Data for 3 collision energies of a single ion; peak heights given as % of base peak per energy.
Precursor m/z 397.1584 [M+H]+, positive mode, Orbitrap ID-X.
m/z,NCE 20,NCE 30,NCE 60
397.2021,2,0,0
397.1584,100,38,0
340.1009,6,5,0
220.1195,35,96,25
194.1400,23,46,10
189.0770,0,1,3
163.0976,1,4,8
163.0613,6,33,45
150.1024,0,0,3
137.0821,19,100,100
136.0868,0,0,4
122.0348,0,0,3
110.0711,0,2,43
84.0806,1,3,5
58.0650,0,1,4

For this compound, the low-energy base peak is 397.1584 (C17H20F3N6O2+) and the high-energy base peak is 137.0821 (C6H9N4+).
1. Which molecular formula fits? C17H19F3N6O2
2. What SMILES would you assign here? c1nc(NC(=O)Nc2ccc(OC(F)(F)F)cc2)cc(N2CCN(C)CC2)n1
